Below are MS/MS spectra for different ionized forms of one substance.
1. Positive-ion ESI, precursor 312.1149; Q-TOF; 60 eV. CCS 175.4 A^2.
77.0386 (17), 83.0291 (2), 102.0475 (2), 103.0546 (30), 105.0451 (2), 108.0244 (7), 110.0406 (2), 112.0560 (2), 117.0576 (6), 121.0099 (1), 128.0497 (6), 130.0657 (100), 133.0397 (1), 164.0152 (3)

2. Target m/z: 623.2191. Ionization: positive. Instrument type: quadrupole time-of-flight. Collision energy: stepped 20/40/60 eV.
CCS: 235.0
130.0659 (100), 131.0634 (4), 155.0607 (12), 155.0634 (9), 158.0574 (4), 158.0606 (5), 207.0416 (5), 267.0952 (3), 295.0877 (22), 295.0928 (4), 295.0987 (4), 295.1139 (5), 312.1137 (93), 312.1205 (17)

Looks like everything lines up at 311.1076 from 312.1149 as [M+H]+; 311.1059 from 623.2191 as [2M+H]+ neutral.
State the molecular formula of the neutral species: C17H14FN3O2. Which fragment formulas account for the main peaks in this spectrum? from the [M+H]+ precursor, 130.0657 C9H8N+; 128.0497 C9H6N+; 117.0576 C8H7N+; 108.0244 C6H3FN+; 77.0386 C6H5+. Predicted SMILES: NC(=O)c1cc(NC(=O)Cc2c[nH]c3ccccc23)ccc1F. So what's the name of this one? 2-fluoro-5-[2-(1H-indol-3-yl)acetamido]benzamide.
